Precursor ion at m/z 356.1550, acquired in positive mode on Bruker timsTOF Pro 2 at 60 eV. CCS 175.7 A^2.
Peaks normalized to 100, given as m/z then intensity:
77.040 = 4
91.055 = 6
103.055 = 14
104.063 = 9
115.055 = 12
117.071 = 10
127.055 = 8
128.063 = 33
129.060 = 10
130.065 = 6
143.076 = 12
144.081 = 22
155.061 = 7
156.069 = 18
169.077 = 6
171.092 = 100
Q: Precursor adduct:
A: [M+H]+
Q: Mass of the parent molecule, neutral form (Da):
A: 355.1467
Q: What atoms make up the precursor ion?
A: C18H22N5OS+
Q: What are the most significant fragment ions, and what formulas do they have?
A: 171.092 C11H11N2+; 169.077 C11H9N2+; 156.069 C10H8N2+; 155.061 C10H7N2+; 104.063 C8H8+; 103.055 C8H7+; 91.055 C7H7+; 77.040 C6H5+
Q: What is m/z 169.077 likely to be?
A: C11H9N2+
Q: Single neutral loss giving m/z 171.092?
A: C7H11N3OS
Q: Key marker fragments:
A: 91.055 = benzyl/tropylium; 77.040 = phenyl
Q: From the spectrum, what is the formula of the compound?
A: C18H21N5OS
Q: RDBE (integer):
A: 11
Q: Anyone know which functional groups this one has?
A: aniline nitrogen; benzene ring; pyrazole
Q: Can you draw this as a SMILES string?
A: Cc1cc(-n2cccn2)ccc1CNc1nc(C2CCOCC2)ns1
